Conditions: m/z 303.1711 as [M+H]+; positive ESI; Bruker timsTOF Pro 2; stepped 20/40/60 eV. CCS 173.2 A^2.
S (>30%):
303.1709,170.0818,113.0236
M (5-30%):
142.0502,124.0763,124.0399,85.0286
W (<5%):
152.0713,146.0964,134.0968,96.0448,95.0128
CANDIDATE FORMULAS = C17H22N2O3 (+2.6 ppm), C11H23N6O2P (+6.0 ppm), C12H22F4N2O2 (+6.9 ppm); 21 CHNOPSFCl formulas within 10 ppm
FORMULA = C17H22N2O3
PRECURSOR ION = C17H23N2O3+
FRAGMENTS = 170.0818 C8H12NO3+, 142.0502 C6H8NO3+, 124.0763 C7H10NO+, 113.0236 C5H5O3+, 85.0286 C4H5O2+
NAME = 2-{[3-(1,2,3,4-tetrahydroisoquinolin-2-yl)propyl]carbamoyl}cyclopropane-1-carboxylic acid
SMILES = O=C(O)C1CC1C(=O)NCCCN1CCc2ccccc2C1
